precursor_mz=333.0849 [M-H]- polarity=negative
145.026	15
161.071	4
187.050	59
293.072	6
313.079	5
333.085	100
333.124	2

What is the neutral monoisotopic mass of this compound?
334.0929
Neutral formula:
C17H13F3N2O2
Assign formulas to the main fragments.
313.079 C17H11F2N2O2-; 293.072 C17H10FN2O2-; 187.050 C10H7N2O2-; 161.071 C9H9N2O-; 145.026 C7H4F3-
Total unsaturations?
11
Give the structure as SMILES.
CN1C(=O)Cc2cc(NC(=O)c3ccccc3C(F)(F)F)ccc21
Which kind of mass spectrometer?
Orbitrap ID-X
Collision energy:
NCE 20
